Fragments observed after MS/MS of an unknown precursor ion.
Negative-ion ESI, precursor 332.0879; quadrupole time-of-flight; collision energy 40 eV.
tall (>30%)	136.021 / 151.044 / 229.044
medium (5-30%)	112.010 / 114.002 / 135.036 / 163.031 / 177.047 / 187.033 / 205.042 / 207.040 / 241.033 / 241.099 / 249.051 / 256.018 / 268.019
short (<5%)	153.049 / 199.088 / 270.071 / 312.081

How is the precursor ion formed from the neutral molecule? [M-H]-
MolecularFormula: C16H16FN3O2S
What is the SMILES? CC(=O)Nc1ccc(F)c(C(=O)N(c2nc(C)cs2)C2CC2)c1
